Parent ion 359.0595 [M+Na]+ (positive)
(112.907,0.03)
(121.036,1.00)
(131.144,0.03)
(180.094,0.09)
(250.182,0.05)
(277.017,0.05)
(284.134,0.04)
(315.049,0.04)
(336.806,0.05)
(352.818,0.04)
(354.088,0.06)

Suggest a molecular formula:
C14H16N4O2S2
Q: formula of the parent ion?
C14H16N4NaO2S2+
Peak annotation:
121.036 C4H6N2NaO+
What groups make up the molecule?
amide; thioether; benzene ring
Putative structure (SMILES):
C(CNC(=O)CSc1nc(-c2ccccc2)ns1)NC(C)=O
MS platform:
Bruker timsTOF Pro 2
Collision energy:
40 eV
CCS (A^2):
252.7
